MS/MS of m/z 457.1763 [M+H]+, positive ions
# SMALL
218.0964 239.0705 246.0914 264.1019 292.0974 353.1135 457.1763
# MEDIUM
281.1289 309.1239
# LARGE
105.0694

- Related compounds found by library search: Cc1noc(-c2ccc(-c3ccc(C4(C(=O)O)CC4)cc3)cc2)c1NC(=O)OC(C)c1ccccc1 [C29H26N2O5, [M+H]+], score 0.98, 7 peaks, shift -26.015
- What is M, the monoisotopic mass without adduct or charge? 456.1685
- Formula: C27H24N2O5
- Deduce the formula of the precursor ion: C27H25N2O5+
- Which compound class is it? Benzenoids > Benzene and substituted derivatives > Biphenyls and derivatives
- Functional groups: carboxylic acid; carbamate; benzene ring
- Molecular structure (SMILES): Cc1noc(-c2ccc(-c3ccc(CC(=O)O)cc3)cc2)c1NC(=O)OC(C)c1ccccc1
- MS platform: Orbitrap ID-X
- Collision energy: 20% (normalized)
